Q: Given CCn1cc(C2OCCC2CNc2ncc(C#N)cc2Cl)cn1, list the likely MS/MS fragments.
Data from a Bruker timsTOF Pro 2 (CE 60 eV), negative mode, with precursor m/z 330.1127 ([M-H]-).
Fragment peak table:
{"mz": [89.0148, 116.0254, 152.0018], "intensity": [16, 100, 22]}
